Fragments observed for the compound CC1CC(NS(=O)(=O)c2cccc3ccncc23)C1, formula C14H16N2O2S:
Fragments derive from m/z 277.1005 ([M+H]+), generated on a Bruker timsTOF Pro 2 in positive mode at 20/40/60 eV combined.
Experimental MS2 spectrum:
102.047;8%, 117.058;5%, 128.050;9% (C9H6N+), 129.058;97% (C9H7N+), 145.053;4%, 145.076;2%, 146.061;7%, 209.039;43% (C9H9N2O2S+), 211.035;3%, 277.101;100% (C14H17N2O2S+)
